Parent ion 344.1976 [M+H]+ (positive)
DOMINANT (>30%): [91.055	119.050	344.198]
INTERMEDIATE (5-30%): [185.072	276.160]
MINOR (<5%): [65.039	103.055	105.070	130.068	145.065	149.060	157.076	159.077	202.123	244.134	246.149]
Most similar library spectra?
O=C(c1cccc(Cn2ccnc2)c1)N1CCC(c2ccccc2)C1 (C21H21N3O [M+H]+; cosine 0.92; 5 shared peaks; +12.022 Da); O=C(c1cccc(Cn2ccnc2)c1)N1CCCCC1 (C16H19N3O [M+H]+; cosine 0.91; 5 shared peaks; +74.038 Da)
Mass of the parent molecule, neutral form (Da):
343.1896
What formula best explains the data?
C19H25N3O3
Are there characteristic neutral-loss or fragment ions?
91.055 = benzyl/tropylium
Structure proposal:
COCC1CN(C(=O)c2cccc(Cn3ccnc3)c2)CC(C)(C)O1
Identified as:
4-{3-[(1H-imidazol-1-yl)methyl]benzoyl}-6-(methoxymethyl)-2,2-dimethylmorpholine
MS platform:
Bruker timsTOF Pro 2
CE:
stepped 20/40/60 eV
CCS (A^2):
182.6
